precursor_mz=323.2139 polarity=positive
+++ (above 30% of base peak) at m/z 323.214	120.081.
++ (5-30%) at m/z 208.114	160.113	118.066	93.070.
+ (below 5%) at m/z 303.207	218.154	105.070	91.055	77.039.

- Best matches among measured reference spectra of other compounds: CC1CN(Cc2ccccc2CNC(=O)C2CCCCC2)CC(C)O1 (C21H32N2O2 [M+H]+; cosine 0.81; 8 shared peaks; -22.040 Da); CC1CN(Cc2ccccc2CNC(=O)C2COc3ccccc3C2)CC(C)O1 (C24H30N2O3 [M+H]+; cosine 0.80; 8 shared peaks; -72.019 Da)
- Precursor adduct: [M+H]+
- Monoisotopic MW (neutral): 322.2057
- Composition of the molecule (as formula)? C18H27FN2O2
- Assign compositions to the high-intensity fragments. 208.114 C12H15FNO+; 120.081 C5H11FNO+; 118.066 C5H9FNO+; 105.070 C8H9+; 93.070 C7H9+; 91.055 C7H7+
- Which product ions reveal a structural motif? 91.055 = benzyl/tropylium, 77.039 = phenyl
- Which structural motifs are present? amide, tertiary amine, benzene ring, morpholine
- 2D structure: CC1CN(Cc2ccccc2CNC(=O)C(C)(C)F)CC(C)O1
- What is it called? N-({2-[(2,6-dimethylmorpholin-4-yl)methyl]phenyl}methyl)-2-fluoro-2-methylpropanamide
- Which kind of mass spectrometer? Bruker timsTOF Pro 2
- Collision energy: stepped 20/40/60 eV
- CCS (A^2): 174.8
